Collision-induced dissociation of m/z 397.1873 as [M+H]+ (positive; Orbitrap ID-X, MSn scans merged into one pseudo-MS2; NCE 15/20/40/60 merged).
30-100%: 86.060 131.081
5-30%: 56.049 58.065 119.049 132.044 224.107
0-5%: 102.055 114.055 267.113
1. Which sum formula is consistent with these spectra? C21H24N4O4
2. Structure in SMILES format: Cc1ccc(C(=O)Nc2cccc(CNC(=O)N3CCOC(C(N)=O)C3)c2)cc1
